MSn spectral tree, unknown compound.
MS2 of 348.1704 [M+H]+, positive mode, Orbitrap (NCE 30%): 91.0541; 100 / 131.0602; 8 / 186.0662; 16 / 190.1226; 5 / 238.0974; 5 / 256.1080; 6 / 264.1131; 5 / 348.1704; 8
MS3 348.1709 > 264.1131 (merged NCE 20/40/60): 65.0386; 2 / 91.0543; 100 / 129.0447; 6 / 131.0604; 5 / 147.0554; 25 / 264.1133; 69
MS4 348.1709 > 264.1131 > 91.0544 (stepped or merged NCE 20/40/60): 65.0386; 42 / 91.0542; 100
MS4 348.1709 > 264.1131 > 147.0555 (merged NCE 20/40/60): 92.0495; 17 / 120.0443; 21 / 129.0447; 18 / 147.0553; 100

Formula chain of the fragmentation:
C21H22N3O2+ -(C5H8O)-> C16H14N3O+ -(C9H7N3O)-> C7H7+
- Suggest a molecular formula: C21H21N3O2
- In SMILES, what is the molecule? O=C(c1nccc2cccnc12)N(Cc1ccccc1)CC1CCCO1
